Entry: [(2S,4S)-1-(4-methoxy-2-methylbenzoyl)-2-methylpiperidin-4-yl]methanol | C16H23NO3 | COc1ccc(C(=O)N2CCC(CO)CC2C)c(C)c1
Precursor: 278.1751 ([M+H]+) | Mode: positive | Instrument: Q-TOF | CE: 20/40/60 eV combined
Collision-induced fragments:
strong (>30%): 149.0604 278.1761
medium (5-30%): 77.0389 91.0547 121.0654
weak (<5%): 78.0465 95.0861
Collision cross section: 165.4
